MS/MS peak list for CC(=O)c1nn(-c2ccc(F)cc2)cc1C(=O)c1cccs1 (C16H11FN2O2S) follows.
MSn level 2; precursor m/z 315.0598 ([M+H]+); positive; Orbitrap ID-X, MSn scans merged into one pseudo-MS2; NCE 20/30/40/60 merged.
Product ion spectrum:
43.018 = 48
75.023 = 2
107.029 = 2
122.040 = 4
123.035 = 2
134.040 = 3
189.046 = 16
231.057 = 100
249.067 = 7
315.061 = 5
